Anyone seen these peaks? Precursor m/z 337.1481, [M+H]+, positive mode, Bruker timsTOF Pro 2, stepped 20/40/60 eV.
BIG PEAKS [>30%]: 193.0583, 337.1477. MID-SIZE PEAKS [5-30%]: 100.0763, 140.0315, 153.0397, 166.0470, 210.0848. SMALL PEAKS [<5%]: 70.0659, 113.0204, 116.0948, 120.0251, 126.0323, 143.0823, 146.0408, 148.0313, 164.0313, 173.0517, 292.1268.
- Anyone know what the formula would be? C16H18F2N4O2
- Can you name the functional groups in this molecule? amide, tertiary amine, benzene ring, morpholine, pyrazole, aryl fluoride
- Write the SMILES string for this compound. CN1CCOC(C(=O)NCc2ccn(-c3c(F)cccc3F)n2)C1
